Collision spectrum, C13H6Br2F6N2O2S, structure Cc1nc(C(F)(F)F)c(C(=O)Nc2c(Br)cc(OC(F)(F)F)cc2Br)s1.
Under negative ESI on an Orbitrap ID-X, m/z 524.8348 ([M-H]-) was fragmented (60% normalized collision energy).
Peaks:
78.9185/37[Br-] 84.9903/3[CF3O-] 124.9675/100 165.9942/11[C5H3F3NS-]
